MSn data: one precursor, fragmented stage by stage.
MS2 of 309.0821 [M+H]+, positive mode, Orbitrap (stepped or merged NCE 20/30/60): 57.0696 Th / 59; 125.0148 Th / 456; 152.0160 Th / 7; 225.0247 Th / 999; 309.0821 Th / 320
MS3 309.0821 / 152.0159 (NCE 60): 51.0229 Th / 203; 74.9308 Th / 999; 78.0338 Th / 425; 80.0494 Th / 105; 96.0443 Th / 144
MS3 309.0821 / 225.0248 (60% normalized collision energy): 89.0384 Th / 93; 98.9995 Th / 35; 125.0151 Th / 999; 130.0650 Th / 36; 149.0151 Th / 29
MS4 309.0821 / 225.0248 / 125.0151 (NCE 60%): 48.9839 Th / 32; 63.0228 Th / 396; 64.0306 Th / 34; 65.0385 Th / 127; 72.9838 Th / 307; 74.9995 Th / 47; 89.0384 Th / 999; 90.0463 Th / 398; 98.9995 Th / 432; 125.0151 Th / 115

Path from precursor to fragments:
C15H18ClN2OS+, minus C8H12ClN gives C7H6NOS+
C15H18ClN2OS+, minus C5H8O gives C10H10ClN2S+, minus C3H4N2S gives C7H6Cl+
{"formula": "C15H17ClN2OS", "smiles": "CCCCC(=O)Nc1ncc(Cc2ccccc2Cl)s1"}
